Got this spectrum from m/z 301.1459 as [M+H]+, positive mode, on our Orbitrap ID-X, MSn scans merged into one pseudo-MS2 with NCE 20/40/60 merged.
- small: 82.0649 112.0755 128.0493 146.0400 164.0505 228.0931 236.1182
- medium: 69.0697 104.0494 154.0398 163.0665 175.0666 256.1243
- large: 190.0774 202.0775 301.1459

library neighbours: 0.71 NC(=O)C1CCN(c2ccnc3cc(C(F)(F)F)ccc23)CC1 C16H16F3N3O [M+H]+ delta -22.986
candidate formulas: C16H17FN4O (-0.1 ppm), C10H25ClN4O2S (-0.2 ppm), C19H16N4 (+3.8 ppm), C13H18F2N4O2 (-3.9 ppm), C11H17F5N4 (+4.3 ppm); 15 CHNOPSFCl formulas within 5 ppm
formula: C16H17FN4O
fragments: 202.0775 C11H9FN3+, 190.0774 C10H9FN3+, 175.0666 C10H8FN2+
groups: amide; secondary amine; benzene ring; piperidine; pyrimidine; aryl fluoride
smiles: O=C(Nc1ncnc(-c2ccccc2)c1F)C1CCNCC1
name: N-(5-Fluoro-6-phenylpyrimidin-4-yl)piperidine-4-carboxamide
